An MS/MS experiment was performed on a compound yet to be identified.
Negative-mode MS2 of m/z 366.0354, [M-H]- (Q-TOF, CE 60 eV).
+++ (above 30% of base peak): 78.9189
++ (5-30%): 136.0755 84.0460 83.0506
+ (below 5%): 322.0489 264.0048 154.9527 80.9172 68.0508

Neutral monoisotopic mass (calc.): 367.0419. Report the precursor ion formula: C16H17BrNO4-. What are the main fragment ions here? 264.0048 C12H11BrNO-, 136.0755 C8H10NO-, 84.0460 C4H6NO-, 83.0506 C5H7O-, 78.9189 Br-. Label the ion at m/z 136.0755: C8H10NO-. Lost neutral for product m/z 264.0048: C4H6O3. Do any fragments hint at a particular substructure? 78.9189 = bromide. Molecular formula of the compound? C16H18BrNO4. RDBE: 8. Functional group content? carboxylic acid, amide, benzene ring, aryl bromide. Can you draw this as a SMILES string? O=C(O)C1CC1C(=O)NC1(c2ccc(Br)cc2)CCOCC1. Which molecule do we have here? 2-{[4-(4-bromophenyl)oxan-4-yl]carbamoyl}cyclopropane-1-carboxylic acid.
